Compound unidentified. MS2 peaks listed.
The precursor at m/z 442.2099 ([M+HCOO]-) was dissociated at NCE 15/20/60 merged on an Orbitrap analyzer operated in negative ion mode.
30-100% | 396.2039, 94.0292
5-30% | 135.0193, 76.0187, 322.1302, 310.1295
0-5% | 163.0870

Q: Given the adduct [M+HCOO]-, what is the neutral mass? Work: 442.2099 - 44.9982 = 397.2117 Da.
27 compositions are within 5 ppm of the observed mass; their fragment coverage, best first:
C21H27N5O3 +0.8 ppm, 100%
C18H28FN5O4 -2.1 ppm, 100%
C16H28ClN9O +2.9 ppm, 100%
C15H28N9O2P +3.4 ppm, 100%
Result: C21H27N5O3 (+0.8 ppm, RDBE 11). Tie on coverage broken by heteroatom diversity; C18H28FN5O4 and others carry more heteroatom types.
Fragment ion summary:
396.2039 C21H26N5O3-, loss of formic acid from the adduct (CH2O2)
322.1302 C17H16N5O2-, loss of C5H12O3
310.1295 C16H16N5O2-, loss of C6H12O3
163.0870 C9H11N2O-, loss of C13H17N3O4
76.0187 C5H2N-, loss of C17H26N4O5
Putative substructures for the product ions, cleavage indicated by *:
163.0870 *c1ccc(N2CCOCC2)nc1
In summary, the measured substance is c1(N2CCOCC2)ccc(C(=O)Nc2ccc(N3CC(C)OC(C)C3)nc2)cn1, of composition C21H27N5O3.
Why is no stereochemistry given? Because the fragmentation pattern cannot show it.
